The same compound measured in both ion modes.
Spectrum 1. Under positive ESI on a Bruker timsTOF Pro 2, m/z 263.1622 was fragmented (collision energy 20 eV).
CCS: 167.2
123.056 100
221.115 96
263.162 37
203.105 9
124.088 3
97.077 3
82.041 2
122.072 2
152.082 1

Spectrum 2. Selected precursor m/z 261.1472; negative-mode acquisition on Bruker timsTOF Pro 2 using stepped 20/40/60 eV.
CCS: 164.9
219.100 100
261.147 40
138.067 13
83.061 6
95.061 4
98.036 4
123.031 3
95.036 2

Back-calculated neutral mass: 262.1549 from 263.1622 as [M+H]+; 262.1545 from 261.1472 as [M-H]-.
Formula	C12H18N6O
Fragments	from the [M-H]- precursor, 219.100 C9H11N6O-, 138.067 C6H8N3O-, 123.031 C4H3N4O-, 95.061 C5H7N2-, 83.061 C4H7N2-
Smiles	Cc1cc(C(=O)NCc2nncn2C(C)C)n(C)n1
